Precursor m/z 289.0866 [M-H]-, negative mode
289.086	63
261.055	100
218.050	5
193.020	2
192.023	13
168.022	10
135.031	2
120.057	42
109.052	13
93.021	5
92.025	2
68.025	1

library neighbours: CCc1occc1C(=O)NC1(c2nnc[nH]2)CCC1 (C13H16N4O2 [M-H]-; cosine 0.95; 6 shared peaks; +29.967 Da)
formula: C14H15ClN4O
neutral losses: C2H4 (ethylene) to 261.055
groups: amide; benzene ring; aryl chloride
smiles: Cc1cc(Cl)ccc1C(=O)NC1(c2nnc[nH]2)CCC1
name: 4-chloro-2-methyl-N-[1-(4H-1,2,4-triazol-3-yl)cyclobutyl]benzamide
instrument: Bruker timsTOF Pro 2
collision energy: 20/40/60 eV combined
ccs: 170.3
